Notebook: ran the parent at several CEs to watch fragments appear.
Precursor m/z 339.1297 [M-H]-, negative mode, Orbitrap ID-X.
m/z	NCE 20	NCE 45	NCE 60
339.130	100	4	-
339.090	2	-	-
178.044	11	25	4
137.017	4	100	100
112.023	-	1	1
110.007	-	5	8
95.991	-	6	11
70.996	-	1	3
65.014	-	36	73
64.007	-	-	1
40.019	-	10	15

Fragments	178.044 C8H8N3S-, 95.991 C4H2NS-, 65.014 C3HN2-, 40.019 C2H2N-
Formula	C18H20N4OS
Smiles	Cc1nc(C)c(-c2cc(C(=O)NCCCc3ccccc3)n[nH]2)s1
